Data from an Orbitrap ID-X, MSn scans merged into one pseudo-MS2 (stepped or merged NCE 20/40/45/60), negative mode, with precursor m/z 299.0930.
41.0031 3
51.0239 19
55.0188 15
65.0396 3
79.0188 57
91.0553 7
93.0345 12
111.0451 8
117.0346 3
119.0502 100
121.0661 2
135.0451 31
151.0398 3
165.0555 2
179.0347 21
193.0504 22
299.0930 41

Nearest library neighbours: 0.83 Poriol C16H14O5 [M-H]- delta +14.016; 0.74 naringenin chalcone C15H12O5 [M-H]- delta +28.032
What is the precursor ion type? [M-H]-
Elemental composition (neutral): C17H16O5
Structure, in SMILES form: Cc1c(O)c(C)c2c(c1O)C(=O)CC(c1ccc(O)cc1)O2
Identified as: Farrerol
